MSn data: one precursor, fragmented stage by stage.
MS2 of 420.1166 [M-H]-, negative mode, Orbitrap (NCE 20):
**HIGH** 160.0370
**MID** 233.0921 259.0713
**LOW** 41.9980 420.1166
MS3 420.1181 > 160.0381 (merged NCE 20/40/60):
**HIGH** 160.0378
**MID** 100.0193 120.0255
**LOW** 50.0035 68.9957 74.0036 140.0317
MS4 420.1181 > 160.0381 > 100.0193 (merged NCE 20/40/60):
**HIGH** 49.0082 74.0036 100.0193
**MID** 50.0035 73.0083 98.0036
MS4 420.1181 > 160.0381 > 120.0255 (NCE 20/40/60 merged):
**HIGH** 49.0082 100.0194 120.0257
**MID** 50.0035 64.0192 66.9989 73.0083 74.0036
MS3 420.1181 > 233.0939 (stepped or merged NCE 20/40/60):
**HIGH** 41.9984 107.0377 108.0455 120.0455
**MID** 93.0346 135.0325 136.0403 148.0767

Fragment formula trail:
C20H17F3N3O4- -(C13H12N2O4)-> C7H5F3N- -(F3H3)-> C7H2N-
C20H17F3N3O4- -(C13H12N2O4)-> C7H5F3N- -(F2H2)-> C7H3FN-
- Suggest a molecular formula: C20H18F3N3O4
- Write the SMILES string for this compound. c12cc(N3CC(CNC(=O)Nc4cccc(C(F)(F)F)c4)CC3=O)ccc1OCO2
